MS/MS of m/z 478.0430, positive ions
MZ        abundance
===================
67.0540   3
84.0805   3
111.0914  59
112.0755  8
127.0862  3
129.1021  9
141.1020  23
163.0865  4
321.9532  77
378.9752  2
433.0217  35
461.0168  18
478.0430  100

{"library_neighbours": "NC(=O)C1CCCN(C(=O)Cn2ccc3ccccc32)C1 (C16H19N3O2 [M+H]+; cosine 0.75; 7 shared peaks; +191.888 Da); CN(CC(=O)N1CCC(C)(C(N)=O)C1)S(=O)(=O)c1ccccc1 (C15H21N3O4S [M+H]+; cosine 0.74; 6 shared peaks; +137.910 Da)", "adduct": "[M+H]+", "formula": "C20H20BrN3O4S", "fragments": "433.0217 C19H18BrN2O3S+, 321.9532 C13H9BrNO2S+, 111.0914 C6H11N2+", "diagnostic_ions": "84.0805 = tetrahydropyridinium (piperidine type)", "rdbe": "12", "smiles": "NC(=O)C1CCN(C(=O)CN2c3ccc(Br)cc3-c3ccccc3S2(=O)=O)CC1", "name": "1-[(9-BROMO-5,5-DIOXIDO-6H-DIBENZO[C,E][1,2]THIAZIN-6-YL)ACETYL]-4-PIPERIDINECARBOXAMIDE", "instrument": "Orbitrap ID-X", "collision_energy": "NCE 20"}
